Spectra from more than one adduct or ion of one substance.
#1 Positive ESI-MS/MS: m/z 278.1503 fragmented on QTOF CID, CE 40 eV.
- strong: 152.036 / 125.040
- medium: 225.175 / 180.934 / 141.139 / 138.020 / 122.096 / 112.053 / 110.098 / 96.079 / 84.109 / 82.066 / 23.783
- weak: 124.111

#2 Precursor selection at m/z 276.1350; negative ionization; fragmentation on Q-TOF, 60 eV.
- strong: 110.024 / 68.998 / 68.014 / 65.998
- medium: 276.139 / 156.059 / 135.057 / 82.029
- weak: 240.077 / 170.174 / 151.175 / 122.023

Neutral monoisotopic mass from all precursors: 277.1430 from 278.1503 as [M+H]+, 277.1423 from 276.1350 as [M-H]-.
{"formula": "C14H19N3O3", "fragments": "from the [M-H]- precursor, 135.057 C7H7N2O-, 122.023 C6H4NO2-, 110.024 C5H4NO2-, 82.029 C4H4NO-", "smiles": "c1(C(=O)NC23CCCC2NCC3)c[nH]c(=O)cc1OC", "name": "4-methoxy-N-{octahydrocyclopenta[b]pyrrol-3a-yl}-6-oxo-1,6-dihydropyridine-3-carboxamide"}
